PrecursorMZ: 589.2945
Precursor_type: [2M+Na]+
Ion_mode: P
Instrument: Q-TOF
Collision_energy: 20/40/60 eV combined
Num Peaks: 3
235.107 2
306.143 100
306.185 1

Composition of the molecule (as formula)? C13H21N3O4. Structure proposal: COCC1(C(N)=O)CCCN1C(=O)C1CN(C(C)=O)C1.
